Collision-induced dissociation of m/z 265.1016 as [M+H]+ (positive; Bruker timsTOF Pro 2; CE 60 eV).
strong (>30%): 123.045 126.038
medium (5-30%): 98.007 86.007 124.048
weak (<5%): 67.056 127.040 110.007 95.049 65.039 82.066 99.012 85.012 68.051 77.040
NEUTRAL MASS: 264.0932
FRAGMENTS: 126.038 C6H8NS+, 123.045 C7H7O2+, 86.007 C3H4NS+
FORMULA: C13H16N2O2S
SMILES: Cc1coc(C)c1C(=O)NC(C)(C)c1nccs1
NAME: 2,4-dimethyl-N-[2-(1,3-thiazol-2-yl)propan-2-yl]furan-3-carboxamide
